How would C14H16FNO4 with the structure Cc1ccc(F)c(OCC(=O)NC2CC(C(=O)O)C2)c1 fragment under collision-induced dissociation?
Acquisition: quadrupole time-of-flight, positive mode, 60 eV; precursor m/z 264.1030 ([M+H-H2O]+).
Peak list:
84.045:100.0 = C4H6NO+, 105.097:3.3, 111.063:42.1
